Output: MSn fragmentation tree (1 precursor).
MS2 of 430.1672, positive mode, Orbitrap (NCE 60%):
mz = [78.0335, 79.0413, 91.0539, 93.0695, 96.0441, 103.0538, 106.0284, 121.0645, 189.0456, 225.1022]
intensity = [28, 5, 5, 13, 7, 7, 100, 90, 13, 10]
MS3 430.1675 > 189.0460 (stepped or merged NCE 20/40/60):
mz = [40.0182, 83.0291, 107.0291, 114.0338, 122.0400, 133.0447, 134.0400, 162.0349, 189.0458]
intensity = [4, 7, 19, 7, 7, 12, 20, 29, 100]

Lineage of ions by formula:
C24H21FN5O2+ -(C14H15N3O)-> C10H6FN2O+
How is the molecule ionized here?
[M+H]+
Empirical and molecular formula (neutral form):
C24H20FN5O2
Which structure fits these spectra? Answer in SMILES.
c1(F)ccccc1-c1[nH]ncc1C(=O)NC(C)c1ccc(NC(=O)c2ccncc2)cc1
